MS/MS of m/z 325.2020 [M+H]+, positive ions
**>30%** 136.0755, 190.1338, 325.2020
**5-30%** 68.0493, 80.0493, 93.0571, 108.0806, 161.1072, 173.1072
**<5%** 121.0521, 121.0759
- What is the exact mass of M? 324.1950
- Formulas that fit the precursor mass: C19H24N4O (-0.9 ppm), C16H33FOS2 (-3.0 ppm), C14H24F4N4 (+3.1 ppm), C18H28O5 (+3.2 ppm), C16H25FN4O2 (-4.4 ppm); 12 CHNOPSFCl formulas within 5 ppm
- What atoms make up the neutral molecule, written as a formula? C19H24N4O
- How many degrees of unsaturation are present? 10
- In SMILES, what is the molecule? CC(C)c1[nH]ccc1C(=O)N1Cc2ncccc2N2CCCC2C1
- Instrument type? Orbitrap ID-X
- Energy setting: NCE 15/20/30/60 merged
